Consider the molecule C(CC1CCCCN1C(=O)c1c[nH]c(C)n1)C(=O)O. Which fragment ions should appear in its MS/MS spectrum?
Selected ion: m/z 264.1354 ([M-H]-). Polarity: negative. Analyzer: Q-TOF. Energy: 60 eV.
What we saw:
# Abundant, 30-100%
81.0460 [C4H5N2-]
# Less abundant, 5-30%
108.0337 [C5H4N2O-], 117.0451, 122.0753, 131.0515, 144.0541, 156.1002
Collision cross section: 162.3
